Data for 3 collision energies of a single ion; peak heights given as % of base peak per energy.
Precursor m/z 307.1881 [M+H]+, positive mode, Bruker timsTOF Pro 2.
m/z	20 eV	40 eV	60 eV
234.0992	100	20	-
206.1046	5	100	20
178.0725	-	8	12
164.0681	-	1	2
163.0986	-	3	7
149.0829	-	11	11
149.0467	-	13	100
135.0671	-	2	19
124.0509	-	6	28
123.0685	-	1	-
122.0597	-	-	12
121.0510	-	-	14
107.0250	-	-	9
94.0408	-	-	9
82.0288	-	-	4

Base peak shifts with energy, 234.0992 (C10H12N5O2+) first, then 149.0467 (C6H5N4O+) at the top of the ramp.
Candidate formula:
C14H22N6O2
Elucidated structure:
CCN(CC(=O)NC(C)(C)C)c1nc2c(cnn2C)c(=O)[nH]1
